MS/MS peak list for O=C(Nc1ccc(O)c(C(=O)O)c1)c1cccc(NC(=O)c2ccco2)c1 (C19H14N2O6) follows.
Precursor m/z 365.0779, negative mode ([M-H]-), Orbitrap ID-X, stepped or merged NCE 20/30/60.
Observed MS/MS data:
41.9981:104 67.0185:107 78.0344:24 92.0501:82 106.0294:64 107.0372:33 118.0295:26 134.0243:594 253.0609:999 321.0868:286 365.0762:941
